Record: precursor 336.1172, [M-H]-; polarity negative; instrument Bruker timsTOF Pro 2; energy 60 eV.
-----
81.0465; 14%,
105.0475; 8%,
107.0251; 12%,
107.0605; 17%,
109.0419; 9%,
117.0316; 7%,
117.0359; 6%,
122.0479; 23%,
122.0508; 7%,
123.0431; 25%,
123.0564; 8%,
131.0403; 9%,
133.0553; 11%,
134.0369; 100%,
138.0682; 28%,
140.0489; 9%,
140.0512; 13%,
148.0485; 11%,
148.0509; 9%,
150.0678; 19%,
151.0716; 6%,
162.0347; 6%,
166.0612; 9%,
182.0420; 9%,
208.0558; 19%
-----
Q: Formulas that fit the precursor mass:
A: C11H15N9O4 (-0.7 ppm), C11H23N5O3S2 (+0.7 ppm), C16H17F2N3O3 (+2.0 ppm), C11H18ClF2N7O (+4.6 ppm), C13H21F2N3O3S (-8.0 ppm); 60 CHNOPSFCl formulas within 10 ppm
Q: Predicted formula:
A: C16H17F2N3O3
Q: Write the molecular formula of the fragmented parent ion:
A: C16H16F2N3O3-
Q: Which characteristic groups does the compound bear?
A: benzene ring, morpholine, pyrimidine
Q: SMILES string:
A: Cc1nc(O)cc(N2CCOC(c3ccc(OC(F)F)cc3)C2)n1
